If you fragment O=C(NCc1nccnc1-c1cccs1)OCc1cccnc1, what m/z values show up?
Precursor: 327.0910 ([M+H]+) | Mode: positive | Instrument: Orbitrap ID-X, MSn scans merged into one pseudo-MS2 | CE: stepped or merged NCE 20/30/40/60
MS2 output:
HIGH, above 30% of base peak: 92.0492; 65.0384 | MID, 5-30%: 266.0745; 175.0324; 327.0906; 110.0597; 283.1012; 94.0649 | LOW, below 5%: 190.0432; 97.0104; 131.0602; 152.0162
